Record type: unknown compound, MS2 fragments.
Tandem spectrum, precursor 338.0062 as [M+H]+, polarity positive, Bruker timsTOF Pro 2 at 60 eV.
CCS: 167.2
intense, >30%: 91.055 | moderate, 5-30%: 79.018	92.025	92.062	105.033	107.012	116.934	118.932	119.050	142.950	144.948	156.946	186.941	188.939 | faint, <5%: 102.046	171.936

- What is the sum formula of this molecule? C11H16BrNO4S
- Structure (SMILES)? C(CO)CNS(=O)(=O)c1ccc(Br)c(OCC)c1
- Compound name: 4-bromo-3-ethoxy-N-(3-hydroxypropyl)benzene-1-sulfonamide
